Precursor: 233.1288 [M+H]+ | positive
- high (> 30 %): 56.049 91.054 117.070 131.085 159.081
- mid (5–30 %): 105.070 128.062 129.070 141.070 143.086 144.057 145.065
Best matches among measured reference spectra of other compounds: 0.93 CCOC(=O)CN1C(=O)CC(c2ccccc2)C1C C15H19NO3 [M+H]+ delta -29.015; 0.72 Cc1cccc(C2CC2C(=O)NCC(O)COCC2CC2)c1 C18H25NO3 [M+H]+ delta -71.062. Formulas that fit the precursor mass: C6H16N8S (-1.5 ppm), C13H16N2O2 (+1.5 ppm), C10H17FN2O3 (-3.4 ppm). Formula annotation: C13H16N2O2. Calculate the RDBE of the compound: 7. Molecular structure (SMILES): CC1C(c2ccccc2)CC(=O)N1CC(N)=O. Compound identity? E1R. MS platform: Orbitrap ID-X. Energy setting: NCE 60%.
